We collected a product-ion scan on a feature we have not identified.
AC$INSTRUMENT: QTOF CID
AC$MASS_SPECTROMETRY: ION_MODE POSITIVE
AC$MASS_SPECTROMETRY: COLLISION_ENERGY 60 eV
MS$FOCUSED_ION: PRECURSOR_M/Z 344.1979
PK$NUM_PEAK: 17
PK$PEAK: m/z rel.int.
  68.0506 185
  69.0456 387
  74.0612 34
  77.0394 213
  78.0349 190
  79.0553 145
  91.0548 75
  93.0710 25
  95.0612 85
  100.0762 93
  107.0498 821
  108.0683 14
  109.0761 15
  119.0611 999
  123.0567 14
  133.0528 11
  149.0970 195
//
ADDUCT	[M+H]+
FORMULA	C19H25N3O3
SMILES	CCCOc1cccc(CC(=O)N2CC(OC)CC2c2ncc[nH]2)c1
NAME	1-[(4R)-2-(1H-imidazol-2-yl)-4-methoxypyrrolidin-1-yl]-2-(3-propoxyphenyl)ethan-1-one
